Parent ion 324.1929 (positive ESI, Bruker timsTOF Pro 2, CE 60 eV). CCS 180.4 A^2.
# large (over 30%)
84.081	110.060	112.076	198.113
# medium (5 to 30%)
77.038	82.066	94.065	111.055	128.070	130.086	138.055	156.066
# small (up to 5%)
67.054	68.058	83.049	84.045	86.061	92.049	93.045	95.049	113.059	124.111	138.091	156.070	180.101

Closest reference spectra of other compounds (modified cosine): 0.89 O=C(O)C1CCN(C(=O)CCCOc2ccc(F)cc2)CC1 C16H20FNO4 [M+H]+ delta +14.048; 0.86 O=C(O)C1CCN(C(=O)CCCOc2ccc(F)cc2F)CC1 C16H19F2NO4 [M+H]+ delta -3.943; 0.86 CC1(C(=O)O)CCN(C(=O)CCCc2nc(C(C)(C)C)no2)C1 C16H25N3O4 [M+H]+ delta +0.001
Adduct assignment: [M+H]+
Give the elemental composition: C16H25N3O4
Tentative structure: CC(C)(C)c1noc(CCCC(=O)N2CCC(C(=O)O)CC2)n1
